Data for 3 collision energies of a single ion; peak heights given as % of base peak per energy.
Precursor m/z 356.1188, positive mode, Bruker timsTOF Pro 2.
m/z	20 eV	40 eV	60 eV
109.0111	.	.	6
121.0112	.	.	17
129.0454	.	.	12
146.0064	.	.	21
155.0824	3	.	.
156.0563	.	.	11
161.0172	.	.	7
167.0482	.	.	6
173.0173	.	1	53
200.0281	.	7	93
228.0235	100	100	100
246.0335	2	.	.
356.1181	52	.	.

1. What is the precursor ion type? [M+H]+
2. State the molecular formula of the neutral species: C17H17N5O2S
3. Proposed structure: NC(=O)CC1CCN(C(=O)c2cnn3c(-c4cccs4)ccnc23)C1
4. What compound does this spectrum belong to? 2-{1-[7-(thiophen-2-yl)pyrazolo[1,5-a]pyrimidine-3-carbonyl]pyrrolidin-3-yl}acetamide
